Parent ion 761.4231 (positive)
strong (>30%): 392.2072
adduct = [2M+Na]+
formula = C20H27N5O2
instrument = Bruker timsTOF Pro 2
collision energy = 60 eV
ccs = 270.4
